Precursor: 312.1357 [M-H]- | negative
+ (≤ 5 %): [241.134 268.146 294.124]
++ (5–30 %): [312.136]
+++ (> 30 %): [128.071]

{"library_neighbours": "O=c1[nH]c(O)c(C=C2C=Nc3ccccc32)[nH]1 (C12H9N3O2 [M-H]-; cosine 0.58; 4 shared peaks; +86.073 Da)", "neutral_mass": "313.1426", "formula": "C17H19N3O3", "rdbe": "10", "groups": "carboxylic acid; amide; benzene ring; piperidine; pyrazole", "smiles": "O=C(O)C1CCCCN1C(=O)Cc1cnn(-c2ccccc2)c1", "name": "1-[2-(1-phenyl-1H-pyrazol-4-yl)acetyl]piperidine-2-carboxylic acid", "instrument": "Bruker timsTOF Pro 2", "collision_energy": "20/40/60 eV combined", "ccs": "176.4"}
